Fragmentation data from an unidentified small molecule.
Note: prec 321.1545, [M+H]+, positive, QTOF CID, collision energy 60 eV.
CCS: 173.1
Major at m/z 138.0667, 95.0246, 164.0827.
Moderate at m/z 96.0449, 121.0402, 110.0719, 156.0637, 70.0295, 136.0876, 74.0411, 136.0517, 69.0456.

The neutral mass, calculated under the [M+H]+ assumption, is 321.1545 - 1.0073 = 320.1472 Da.
Candidates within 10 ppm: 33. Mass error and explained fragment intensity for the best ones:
C14H23F2N2O2P +2.2 ppm, 100%
C13H19F3N4O2 +3.8 ppm, 100%
C16H18F2N4O +7.4 ppm, 100%
Although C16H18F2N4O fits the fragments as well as C13H19F3N4O2 does, the formula is C13H19F3N4O2 (+3.8 ppm, RDBE 5).
Candidate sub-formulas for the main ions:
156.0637 C5H9F3NO+, loss of C8H11N3O
138.0667 C6H8N3O+, loss of C7H12F3NO
121.0402 C6H5N2O+, loss of C7H15F3N2O
70.0295 C3H4NO+, loss of C10H16F3N3O
69.0456 C3H5N2+, loss of C10H15F3N2O2
Fragment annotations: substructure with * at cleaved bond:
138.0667 *N(*)c1nccc(OCC)n1
121.0402 *c1nccc(OCC)n1
The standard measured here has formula C13H19F3N4O2 and structure CCOc1ccnc(N2CCN(CC(O)C(F)(F)F)CC2)n1.
